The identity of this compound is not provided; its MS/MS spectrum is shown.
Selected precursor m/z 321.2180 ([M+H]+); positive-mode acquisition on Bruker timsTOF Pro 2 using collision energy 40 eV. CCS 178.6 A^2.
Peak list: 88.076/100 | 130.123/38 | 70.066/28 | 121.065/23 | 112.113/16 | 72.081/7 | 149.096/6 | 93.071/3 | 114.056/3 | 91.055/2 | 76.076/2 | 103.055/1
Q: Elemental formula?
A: C18H28N2O3
Q: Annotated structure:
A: CCOc1ccc(CCNC(=O)N2CCC(C)OC(C)C2)cc1
